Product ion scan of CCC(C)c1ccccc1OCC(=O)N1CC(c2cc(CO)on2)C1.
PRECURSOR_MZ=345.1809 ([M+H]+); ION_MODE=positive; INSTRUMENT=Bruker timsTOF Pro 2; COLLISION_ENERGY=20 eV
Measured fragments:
strong (>30%): 289.119
medium (5-30%): 345.182 167.083 155.083
weak (<5%): 196.085 126.056
CCS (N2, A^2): 191.9
